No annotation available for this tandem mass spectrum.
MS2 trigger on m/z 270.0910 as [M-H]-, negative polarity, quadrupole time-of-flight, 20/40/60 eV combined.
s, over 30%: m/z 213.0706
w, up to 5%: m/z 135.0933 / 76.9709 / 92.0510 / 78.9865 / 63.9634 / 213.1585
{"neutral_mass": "271.0991", "fragments": "213.0706 C9H13N2O2S-, 135.0933 C8H11N2-", "formula": "C11H17N3O3S", "smiles": "CNC(=O)NC(C)c1ccccc1NS(C)(=O)=O"}
